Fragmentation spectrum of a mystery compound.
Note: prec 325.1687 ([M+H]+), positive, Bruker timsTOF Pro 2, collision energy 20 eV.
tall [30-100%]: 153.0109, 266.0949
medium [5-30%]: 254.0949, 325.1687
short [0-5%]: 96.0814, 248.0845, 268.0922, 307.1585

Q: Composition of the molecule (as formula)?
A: C17H25ClN2O2
Q: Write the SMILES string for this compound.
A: Cc1ccc(C(=O)N2CCC(CO)(NC(C)C)CC2)c(Cl)c1
